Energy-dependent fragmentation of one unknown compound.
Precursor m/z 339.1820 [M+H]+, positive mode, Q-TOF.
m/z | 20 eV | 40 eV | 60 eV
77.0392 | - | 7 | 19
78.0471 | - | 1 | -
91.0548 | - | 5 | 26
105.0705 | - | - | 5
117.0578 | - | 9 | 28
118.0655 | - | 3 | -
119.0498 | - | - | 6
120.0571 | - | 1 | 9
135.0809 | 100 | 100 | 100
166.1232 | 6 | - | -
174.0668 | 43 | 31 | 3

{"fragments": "174.0668 C9H8N3O+, 135.0809 C9H11O+, 91.0548 C7H7+, 77.0392 C6H5+", "formula": "C19H22N4O2", "smiles": "c1ccccc1-n1nnc(O)c1CN(C)Cc1ccc(OC)c(C)c1"}
